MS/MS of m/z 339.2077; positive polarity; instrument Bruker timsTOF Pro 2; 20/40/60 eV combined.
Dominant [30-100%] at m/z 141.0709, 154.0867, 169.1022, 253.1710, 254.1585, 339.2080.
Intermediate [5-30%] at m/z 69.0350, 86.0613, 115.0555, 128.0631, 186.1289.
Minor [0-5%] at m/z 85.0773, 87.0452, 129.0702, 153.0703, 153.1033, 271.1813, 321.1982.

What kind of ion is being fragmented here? [M+H]+
Neutral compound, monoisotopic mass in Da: 338.1994
Formula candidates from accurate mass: C12H28FN6O2P (+2.6 ppm), C21H26N2O2 (+2.9 ppm), C13H31ClN6S (-4.5 ppm), C16H27ClN6 (+5.5 ppm), C14H23FN8O (+7.5 ppm); 29 CHNOPSFCl formulas within 10 ppm
So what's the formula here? C21H26N2O2
Give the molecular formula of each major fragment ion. 253.1710 C17H21N2+; 186.1289 C13H16N+; 169.1022 C13H13+; 154.0867 C8H12NO2+; 141.0709 C11H9+
Compute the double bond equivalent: 10
SMILES: CC(Cc1ccc2ccccc2c1)NC(=O)CCCNC(=O)C1CC1
